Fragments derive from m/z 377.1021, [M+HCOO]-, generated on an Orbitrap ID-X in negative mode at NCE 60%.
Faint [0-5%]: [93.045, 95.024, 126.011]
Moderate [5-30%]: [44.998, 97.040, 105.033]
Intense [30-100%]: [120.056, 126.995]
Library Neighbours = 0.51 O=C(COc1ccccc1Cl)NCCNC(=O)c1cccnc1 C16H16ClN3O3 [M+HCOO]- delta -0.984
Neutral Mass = 332.1040
Formula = C16H17ClN4O2
Fragments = 105.033 C5H3N3-
Smiles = Cc1cc2n(CCNC(=O)COc3ccc(Cl)cc3)ccn2n1
